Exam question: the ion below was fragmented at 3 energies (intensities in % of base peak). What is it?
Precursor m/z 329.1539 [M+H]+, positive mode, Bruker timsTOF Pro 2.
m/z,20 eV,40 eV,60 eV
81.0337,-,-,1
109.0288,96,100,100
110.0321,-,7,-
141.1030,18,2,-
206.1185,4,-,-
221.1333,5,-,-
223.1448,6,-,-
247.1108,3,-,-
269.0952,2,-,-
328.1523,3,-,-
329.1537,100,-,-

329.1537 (C15H25N2O4S+) is most intense at low collision energy but is overtaken by 109.0288 (C6H5O2+) at high collision energy.
FORMULA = C15H24N2O4S
SMILES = N(CC1CCCN(C(=O)c2ccoc2C)C1)S(=O)(=O)C(C)C
